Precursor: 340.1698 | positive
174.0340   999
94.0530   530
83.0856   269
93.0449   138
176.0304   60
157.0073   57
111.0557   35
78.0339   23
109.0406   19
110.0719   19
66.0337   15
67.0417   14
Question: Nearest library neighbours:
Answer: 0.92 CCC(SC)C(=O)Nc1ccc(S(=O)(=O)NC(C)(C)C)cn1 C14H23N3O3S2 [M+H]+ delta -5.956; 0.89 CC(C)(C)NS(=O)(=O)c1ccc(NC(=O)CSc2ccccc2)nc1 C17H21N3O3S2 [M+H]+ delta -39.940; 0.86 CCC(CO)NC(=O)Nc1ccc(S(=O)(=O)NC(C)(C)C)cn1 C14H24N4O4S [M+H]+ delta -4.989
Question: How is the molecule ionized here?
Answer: [M+H]+
Question: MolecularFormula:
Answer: C16H25N3O3S
Question: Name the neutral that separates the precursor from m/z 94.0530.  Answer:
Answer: C11H20NO3S
Question: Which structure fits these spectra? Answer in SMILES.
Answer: CC(C)(C)NS(=O)(=O)c1ccc(NC(=O)C2CCCCC2)nc1
Question: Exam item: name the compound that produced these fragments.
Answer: N-[5-(tert-butylsulfamoyl)pyridin-2-yl]cyclohexanecarboxamide
Question: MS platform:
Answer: Bruker timsTOF Pro 2
Question: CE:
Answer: 60 eV
Question: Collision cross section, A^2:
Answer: 190.2
